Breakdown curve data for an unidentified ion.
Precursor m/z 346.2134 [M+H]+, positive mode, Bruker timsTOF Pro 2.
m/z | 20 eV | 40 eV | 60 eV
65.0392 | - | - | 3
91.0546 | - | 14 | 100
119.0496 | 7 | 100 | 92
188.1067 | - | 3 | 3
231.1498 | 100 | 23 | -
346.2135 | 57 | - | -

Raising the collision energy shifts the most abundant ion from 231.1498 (C14H19N2O+) to 91.0546 (C7H7+).
- Molecular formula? C19H27N3O3
- Structure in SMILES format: Cc1ccccc1C(=O)N1CCN(C(C)C(=O)N2CCOCC2)CC1
- Proposed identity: 2-[4-(2-methylbenzoyl)piperazin-1-yl]-1-(morpholin-4-yl)propan-1-one
